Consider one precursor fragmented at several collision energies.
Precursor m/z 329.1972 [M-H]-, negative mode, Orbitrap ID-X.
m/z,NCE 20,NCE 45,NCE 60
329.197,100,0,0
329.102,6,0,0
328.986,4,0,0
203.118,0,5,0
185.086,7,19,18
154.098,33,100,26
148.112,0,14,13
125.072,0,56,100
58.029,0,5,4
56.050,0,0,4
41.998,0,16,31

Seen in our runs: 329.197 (C18H25N4O2-) tops the low-energy scan, 125.072 (C6H9N2O-) tops the high-energy scan.
Can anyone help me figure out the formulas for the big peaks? 154.098 C7H12N3O-; 148.112 C10H14N-; 125.072 C6H9N2O-; 41.998 CNO-
Empirical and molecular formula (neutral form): C18H26N4O2
Translate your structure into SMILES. CC(C)(C)c1ccc(NC(=O)N2CC(N3CCNC(=O)C3)C2)cc1
Proper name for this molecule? N-(4-Tert-butylphenyl)-3-(3-oxopiperazin-1-yl)azetidine-1-carboxamide
